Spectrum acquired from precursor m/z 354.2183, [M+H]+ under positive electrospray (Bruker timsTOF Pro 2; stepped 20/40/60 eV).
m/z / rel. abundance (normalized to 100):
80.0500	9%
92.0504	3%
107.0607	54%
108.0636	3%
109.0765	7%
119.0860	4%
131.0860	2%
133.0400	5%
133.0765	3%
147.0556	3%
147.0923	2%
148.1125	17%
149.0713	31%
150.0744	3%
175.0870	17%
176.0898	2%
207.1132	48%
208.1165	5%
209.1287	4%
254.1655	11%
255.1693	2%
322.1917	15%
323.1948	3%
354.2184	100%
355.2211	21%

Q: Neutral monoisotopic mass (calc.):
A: 353.2103
Q: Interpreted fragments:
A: 207.1132 C11H15N2O2+, 149.0713 C8H9N2O+, 107.0607 C6H7N2+
Q: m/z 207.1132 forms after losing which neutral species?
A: C10H13N
Q: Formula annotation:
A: C21H27N3O2
Q: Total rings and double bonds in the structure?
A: 10
Q: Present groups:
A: amide; methoxy; tertiary amine; benzene ring; pyridine
Q: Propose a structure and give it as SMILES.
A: c1cccc2c1CCN(Cc1cccnc1NC(=O)CC(C)OC)CC2
